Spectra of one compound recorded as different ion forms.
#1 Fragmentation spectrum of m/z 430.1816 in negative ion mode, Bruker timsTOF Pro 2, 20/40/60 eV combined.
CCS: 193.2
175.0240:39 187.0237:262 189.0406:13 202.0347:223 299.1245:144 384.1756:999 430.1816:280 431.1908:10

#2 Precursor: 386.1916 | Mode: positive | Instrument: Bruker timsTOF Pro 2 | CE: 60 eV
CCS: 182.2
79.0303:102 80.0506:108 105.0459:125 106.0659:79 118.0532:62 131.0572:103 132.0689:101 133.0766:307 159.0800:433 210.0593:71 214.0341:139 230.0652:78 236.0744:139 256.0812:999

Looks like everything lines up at 385.1834 from 430.1816 as [M+HCOO]-, 385.1843 from 386.1916 as [M+H]+ neutral.
formula	C16H22F3N7O
fragments	from the [M+H]+ precursor, 256.0812 C10H9F3N5+, 236.0744 C10H8F2N5+, 230.0652 C8H7F3N5+, 214.0341 C7H3F3N5+
smiles	CC(C)NC(=O)CN1CCCN(c2ccc3nnc(C(F)(F)F)n3n2)CC1
name	N-(propan-2-yl)-2-{4-[3-(trifluoromethyl)-[1,2,4]triazolo[4,3-b]pyridazin-6-yl]-1,4-diazepan-1-yl}acetamide
